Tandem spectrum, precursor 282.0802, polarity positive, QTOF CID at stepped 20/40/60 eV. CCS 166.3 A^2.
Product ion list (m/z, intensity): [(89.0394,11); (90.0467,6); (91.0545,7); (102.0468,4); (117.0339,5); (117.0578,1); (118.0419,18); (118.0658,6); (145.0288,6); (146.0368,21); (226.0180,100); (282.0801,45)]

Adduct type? [M+H]+. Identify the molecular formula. C13H15NO4S. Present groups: sulfonamide; benzene ring. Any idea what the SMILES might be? CC(C)(C)NS(=O)(=O)c1ccc2oc(=O)ccc2c1.
